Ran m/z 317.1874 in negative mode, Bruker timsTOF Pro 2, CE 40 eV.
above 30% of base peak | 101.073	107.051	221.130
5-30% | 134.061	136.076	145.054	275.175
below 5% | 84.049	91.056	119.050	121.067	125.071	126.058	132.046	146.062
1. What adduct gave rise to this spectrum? [M-H]-
2. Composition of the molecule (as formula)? C18H26N2O3
3. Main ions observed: 275.175 C16H23N2O2-; 221.130 C12H17N2O2-; 134.061 C8H8NO-; 107.051 C7H7O-; 101.073 C4H9N2O-
4. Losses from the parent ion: C2H2O (ketene) to 275.175
5. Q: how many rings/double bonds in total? 7
6. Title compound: N-{[2-(cyclopropylmethoxy)-4-methylphenyl]methyl}-2-acetamido-2-methylpropanamide
7. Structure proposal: CC(=O)NC(C)(C)C(=O)NCc1ccc(C)cc1OCC1CC1
